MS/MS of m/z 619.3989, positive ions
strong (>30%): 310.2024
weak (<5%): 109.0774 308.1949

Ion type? [2M+H]+
MolecularFormula: C18H23N5
Functional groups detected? benzene ring, pyrazole
SMILES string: Cc1ccc(C)c(-n2ncc(NC(C)c3cnn(C)c3)c2C)c1
Instrument: Bruker timsTOF Pro 2
Energy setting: 20 eV
Collision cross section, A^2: 247.3
